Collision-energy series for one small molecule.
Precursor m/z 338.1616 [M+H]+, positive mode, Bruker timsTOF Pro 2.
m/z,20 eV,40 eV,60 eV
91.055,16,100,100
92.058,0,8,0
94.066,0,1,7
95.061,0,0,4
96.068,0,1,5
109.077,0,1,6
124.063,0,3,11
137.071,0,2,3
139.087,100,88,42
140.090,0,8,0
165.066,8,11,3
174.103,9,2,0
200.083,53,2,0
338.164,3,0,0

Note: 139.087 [C7H11N2O+] is the top peak at low CE, replaced by 91.055 [C7H7+] once the energy is high.
- Product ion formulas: 200.083 C11H10N3O+, 165.066 C8H9N2O2+, 139.087 C7H11N2O+, 91.055 C7H7+
- Molecular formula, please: C18H19N5O2
- Name: 3-(1-benzyl-1H-pyrazol-3-yl)-1-(1,4-dimethyl-2-oxo-1,2-dihydropyridin-3-yl)urea
- Putative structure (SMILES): Cc1ccn(C)c(=O)c1NC(=O)Nc1ccn(Cc2ccccc2)n1
